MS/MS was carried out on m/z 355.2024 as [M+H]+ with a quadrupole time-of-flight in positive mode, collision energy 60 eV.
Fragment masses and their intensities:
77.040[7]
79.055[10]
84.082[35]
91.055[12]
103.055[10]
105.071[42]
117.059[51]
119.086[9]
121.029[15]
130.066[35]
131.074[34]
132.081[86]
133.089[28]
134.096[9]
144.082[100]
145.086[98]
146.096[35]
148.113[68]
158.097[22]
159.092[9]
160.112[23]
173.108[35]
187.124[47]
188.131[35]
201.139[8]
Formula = C21H26N2O3
Smiles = Cc1cccc(N2CCN(CCOc3ccccc3C(=O)O)CC2)c1C
